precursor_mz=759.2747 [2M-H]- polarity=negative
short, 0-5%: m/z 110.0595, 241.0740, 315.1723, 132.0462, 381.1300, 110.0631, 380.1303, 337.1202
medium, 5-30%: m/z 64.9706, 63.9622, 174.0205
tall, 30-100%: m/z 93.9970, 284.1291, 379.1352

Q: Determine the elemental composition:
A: C18H24N2O5S
Q: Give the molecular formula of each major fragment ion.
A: 284.1291 C17H18NO3-; 110.0595 C6H8NO-; 93.9970 CH4NO2S-; 64.9706 HO2S-; 63.9622 O2S-
Q: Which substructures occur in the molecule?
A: amide; sulfonamide; benzene ring; furan
Q: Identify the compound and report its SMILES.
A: CCCOc1ccc(CNC(=O)c2cc(S(=O)(=O)NC)oc2C)c(C)c1
Q: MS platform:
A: Bruker timsTOF Pro 2
Q: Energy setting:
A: 60 eV
Q: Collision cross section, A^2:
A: 267.5
